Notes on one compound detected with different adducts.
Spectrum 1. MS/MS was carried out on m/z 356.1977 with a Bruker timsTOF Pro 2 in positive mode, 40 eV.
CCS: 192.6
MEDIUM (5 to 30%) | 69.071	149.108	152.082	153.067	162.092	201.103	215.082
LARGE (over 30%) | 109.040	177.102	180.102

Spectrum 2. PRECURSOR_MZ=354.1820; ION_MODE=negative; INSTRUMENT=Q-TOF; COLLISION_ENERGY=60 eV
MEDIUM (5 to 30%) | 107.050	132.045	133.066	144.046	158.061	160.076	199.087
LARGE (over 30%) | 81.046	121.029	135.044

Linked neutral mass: 355.1904 from 356.1977 as [M+H]+, 355.1893 from 354.1820 as [M-H]-
What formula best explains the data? C20H25N3O3
Determine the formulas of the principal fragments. from the [M+H]+ precursor, 215.082 C12H11N2O2+; 201.103 C12H13N2O+; 180.102 C10H14NO2+; 177.102 C10H13N2O+; 109.040 C5H5N2O+
Translate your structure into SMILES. Cc1cc(C(=O)N2CCOC(c3cccc(O)c3)C2)nn1C(C)C1CC1
